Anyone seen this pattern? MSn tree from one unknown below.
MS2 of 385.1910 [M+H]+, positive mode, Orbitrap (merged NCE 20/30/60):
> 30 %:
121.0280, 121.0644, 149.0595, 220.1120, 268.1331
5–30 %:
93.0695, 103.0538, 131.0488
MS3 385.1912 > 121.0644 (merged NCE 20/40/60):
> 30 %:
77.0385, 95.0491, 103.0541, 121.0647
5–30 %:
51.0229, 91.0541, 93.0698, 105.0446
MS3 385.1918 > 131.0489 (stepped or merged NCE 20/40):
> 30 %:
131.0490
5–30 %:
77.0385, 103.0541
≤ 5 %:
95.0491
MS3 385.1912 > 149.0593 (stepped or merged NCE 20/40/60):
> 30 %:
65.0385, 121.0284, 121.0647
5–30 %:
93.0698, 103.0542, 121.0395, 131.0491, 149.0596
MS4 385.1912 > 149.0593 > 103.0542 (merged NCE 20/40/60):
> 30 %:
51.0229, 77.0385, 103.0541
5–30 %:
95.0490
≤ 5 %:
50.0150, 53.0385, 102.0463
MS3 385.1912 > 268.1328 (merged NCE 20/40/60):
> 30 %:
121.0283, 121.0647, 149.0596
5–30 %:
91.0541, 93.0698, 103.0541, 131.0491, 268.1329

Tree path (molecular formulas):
C25H25N2O2+ -(C17H16N2O)-> C8H9O+
C25H25N2O2+ -(C16H18N2O)-> C9H7O+
C25H25N2O2+ -(C16H16N2)-> C9H9O2+ -(CH2O2)-> C8H7+
C25H25N2O2+ -(C8H7N)-> C17H18NO2+
{"formula": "C25H24N2O2", "smiles": "CCOc1ccccc1C(=O)NCC(c1ccccc1)c1c[nH]c2ccccc12"}
